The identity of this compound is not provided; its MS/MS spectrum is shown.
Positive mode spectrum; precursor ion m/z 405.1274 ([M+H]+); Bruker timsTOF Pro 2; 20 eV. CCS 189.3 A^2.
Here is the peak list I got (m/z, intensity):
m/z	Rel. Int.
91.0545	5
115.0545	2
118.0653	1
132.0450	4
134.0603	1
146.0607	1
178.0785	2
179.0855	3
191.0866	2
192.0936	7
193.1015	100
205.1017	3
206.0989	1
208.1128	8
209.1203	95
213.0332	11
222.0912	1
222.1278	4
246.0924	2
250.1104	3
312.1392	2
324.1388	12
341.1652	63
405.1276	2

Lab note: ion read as [M+H]+, so M = 405.1274 - 1.0073 = 404.1201 Da.
Tolerance 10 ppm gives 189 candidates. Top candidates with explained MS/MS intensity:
C12H17FN8O7 -0.7 ppm, 76%
C21H14F2N6O +1.0 ppm, 76%
C14H22FN6O3PS +1.4 ppm, 100%
C11H23F2N6O4PS -1.5 ppm, 77%
C23H20N2O3S +1.6 ppm, 99%
Rather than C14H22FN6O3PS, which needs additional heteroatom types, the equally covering C23H20N2O3S is selected (+1.6 ppm, RDBE 15).
Candidate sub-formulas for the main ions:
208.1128 C15H14N+, loss of C8H7NO3S
193.1015 C15H13+, loss of C8H8N2O3S
192.0936 C15H12+, loss of C8H9N2O3S
132.0450 C8H6NO+, loss of C15H15NO2S
91.0545 C7H7+, loss of C16H14N2O3S; benzyl/tropylium
Match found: C23H20N2O3S / O=S(=O)(Cc1noc2ccccc12)N1CCc2ccccc2C1c1ccccc1
